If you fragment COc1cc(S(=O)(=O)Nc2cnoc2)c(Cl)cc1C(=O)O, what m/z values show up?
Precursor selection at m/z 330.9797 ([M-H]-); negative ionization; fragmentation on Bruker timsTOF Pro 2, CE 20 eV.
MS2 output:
125.9872 <2.1>
126.9952 <2.9> <C6H4ClO->
135.0088 <12.9> <C7H3O3->
141.0109 <2.7> <C7H6ClO->
149.0244 <8.3> <C8H5O3->
185.0009 <100.0> <C8H6ClO3->
200.9963 <7.4>
204.9730 <4.7> <C7H6ClO3S->
248.9636 <82.7> <C8H6ClO5S->
286.9898 <4.2> <C10H8ClN2O4S->
330.9803 <6.3> <C11H8ClN2O6S->
Ion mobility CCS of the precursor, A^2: 163.6
